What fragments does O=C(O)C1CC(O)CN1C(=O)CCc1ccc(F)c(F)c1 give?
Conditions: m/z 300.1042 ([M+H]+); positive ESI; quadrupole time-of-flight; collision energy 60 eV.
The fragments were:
127.0358 100 C7H5F2+
86.0606 99 C4H8NO+
101.0390 64 C8H5+
68.0501 54 C4H6N+
141.0516 40 C8H7F2+
121.0447 22 C8H6F+
115.0356 15 C6H5F2+
91.0548 14
101.0206 13
75.0230 11 C6H3+
129.0444 6
139.0356 4 C8H5F2+
107.0293 4 C7H4F+
95.0296 4 C6H4F+
74.0165 2
132.0657 2 C5H10NO3+
Collision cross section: 160.9
